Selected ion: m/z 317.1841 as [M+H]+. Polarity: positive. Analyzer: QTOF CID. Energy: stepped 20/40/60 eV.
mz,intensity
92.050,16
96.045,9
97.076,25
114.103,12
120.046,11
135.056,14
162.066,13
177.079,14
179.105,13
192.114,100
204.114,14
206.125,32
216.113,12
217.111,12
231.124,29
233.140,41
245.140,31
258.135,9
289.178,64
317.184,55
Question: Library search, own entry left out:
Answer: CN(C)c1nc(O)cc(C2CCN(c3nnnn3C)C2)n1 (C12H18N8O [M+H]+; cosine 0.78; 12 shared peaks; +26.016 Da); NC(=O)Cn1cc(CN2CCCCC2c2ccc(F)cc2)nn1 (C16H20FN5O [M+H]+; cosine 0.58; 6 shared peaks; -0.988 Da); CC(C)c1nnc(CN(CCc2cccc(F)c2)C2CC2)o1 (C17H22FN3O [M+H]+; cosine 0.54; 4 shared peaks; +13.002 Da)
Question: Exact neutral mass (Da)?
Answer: 316.1760
Question: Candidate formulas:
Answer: C11H21FN8O2 (-1.0 ppm), C14H20N8O (+2.6 ppm), C14H28F3O2P (-3.4 ppm), C16H26F2N2S (-5.2 ppm); 25 CHNOPSFCl formulas within 10 ppm
Question: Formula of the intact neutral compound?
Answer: C14H20N8O
Question: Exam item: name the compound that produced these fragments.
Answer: 6-[1-(1-methyl-1H-1,2,3,4-tetrazol-5-yl)pyrrolidin-3-yl]-2-(pyrrolidin-1-yl)pyrimidin-4-ol
Question: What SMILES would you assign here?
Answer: Cn1nnnc1N1CCC(c2cc(O)nc(N3CCCC3)n2)C1
